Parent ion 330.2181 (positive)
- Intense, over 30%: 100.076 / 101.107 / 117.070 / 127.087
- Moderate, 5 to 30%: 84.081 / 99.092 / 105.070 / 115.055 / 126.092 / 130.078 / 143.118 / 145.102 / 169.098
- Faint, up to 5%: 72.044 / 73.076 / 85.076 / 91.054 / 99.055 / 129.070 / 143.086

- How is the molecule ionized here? [M+H]+
- Which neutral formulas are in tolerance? C19H27N3O2 (+1.5 ppm), C18H32ClNO2 (-4.1 ppm), C15H23N9 (+9.7 ppm); 19 CHNOPSFCl formulas within 10 ppm
- Give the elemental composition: C19H27N3O2
- Precursor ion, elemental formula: C19H28N3O2+
- Identify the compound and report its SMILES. CC(=O)N1CCCN(C(=O)NCC2(c3ccccc3C)CC2)CC1
- Instrument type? Bruker timsTOF Pro 2
- Energy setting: 40 eV
- Collision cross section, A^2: 172.4
